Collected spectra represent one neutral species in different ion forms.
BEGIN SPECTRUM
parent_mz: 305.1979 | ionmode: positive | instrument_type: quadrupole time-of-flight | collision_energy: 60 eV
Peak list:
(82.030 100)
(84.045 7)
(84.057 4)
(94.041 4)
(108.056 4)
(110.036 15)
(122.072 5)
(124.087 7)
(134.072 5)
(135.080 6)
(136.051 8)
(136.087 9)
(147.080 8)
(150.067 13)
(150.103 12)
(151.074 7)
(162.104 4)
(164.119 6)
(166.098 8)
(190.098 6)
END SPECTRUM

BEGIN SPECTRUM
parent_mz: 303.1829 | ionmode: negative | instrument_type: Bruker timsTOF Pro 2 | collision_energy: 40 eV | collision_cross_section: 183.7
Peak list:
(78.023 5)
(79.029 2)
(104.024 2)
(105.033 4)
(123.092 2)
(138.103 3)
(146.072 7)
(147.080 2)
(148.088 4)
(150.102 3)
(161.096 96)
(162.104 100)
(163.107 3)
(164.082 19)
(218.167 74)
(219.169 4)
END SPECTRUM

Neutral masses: 304.1906 from 305.1979 as [M+H]+; 304.1902 from 303.1829 as [M-H]-.
1. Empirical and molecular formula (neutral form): C16H24N4O2
2. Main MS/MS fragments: from the [M-H]- precursor, 164.082 C8H10N3O-; 148.088 C8H10N3-; 146.072 C8H8N3-; 78.023 C4H2N2-
3. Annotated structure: Cc1cc(C(=O)Nc2cc(C(C)(C)C)nn2C(C)(C)C)on1
4. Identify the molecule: N-(1,3-di-tert-butyl-1H-pyrazol-5-yl)-3-methyl-1,2-oxazole-5-carboxamide
